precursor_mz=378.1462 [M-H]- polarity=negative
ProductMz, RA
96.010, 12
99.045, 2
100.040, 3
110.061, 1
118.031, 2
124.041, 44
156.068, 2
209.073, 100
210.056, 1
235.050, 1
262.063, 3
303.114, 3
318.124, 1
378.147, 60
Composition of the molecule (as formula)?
C21H21N3O4
Identify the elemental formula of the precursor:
C21H20N3O4-
Assign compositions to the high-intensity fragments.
209.073 C13H9N2O-; 124.041 C6H6NO2-; 100.040 C4H6NO2-
Predicted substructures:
amide; methoxy; carbamate; benzene ring; piperidine
Propose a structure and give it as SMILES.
COC(=O)N1CCCC(C(=O)Nc2ccc(-c3nc4ccccc4o3)cc2)C1
Which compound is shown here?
methyl 3-{[4-(1,3-benzoxazol-2-yl)phenyl]carbamoyl}piperidine-1-carboxylate
MS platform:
Bruker timsTOF Pro 2
CE:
40 eV
Collision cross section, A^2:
203.2
